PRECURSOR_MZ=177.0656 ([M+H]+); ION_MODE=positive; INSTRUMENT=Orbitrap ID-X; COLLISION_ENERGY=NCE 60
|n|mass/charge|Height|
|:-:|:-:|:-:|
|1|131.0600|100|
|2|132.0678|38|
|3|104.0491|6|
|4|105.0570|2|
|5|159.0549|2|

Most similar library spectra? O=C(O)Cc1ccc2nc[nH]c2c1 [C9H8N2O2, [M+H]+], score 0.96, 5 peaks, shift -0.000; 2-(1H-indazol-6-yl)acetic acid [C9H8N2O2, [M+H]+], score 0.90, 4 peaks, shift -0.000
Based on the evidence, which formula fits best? C9H8N2O2
What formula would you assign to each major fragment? 132.0678 C8H8N2+; 131.0600 C8H7N2+
Inferred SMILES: O=C(O)Cc1c[nH]c2cnccc12
